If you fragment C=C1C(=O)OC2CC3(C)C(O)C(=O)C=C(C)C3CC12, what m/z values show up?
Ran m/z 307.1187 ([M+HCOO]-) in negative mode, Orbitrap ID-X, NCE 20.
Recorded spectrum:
(44.9978 100%) "CHO2-"
(261.1117 89%)
(217.1224 6%) "C14H17O2-"
